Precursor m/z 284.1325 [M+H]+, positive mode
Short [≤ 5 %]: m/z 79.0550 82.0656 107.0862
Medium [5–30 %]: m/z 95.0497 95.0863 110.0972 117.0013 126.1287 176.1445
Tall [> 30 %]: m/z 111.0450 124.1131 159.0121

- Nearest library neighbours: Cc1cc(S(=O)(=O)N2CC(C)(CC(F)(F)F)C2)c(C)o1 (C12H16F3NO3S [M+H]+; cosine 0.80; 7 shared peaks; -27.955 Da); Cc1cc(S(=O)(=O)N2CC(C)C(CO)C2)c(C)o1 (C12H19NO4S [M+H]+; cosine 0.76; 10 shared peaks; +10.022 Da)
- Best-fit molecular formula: C14H21NO3S
- Can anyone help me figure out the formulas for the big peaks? 159.0121 C6H7O3S+; 126.1287 C8H16N+; 124.1131 C8H14N+; 117.0013 C4H5O2S+; 110.0972 C7H12N+; 95.0863 C7H11+; 95.0497 C6H7O+; 79.0550 C6H7+
- Identify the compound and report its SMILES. Cc1cc(S(=O)(=O)N2CC3CCCCC3C2)c(C)o1
- Which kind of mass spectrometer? Bruker timsTOF Pro 2
- Which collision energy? 40 eV
- CCS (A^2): 163.0
